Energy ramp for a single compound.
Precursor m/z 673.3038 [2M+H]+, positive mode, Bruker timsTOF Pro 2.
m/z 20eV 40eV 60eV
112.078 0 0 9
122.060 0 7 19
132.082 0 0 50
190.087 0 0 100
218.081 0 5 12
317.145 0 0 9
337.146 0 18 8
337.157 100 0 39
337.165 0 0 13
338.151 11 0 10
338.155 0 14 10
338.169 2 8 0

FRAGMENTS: 218.081 C12H12NO3+; 190.087 C11H12NO2+; 132.082 C6H11FNO+; 122.060 C7H8NO+
FORMULA: C17H21FN2O4
SMILES: O=C(COc1cccc(N2CCCC2=O)c1)N1CCOC(CF)C1
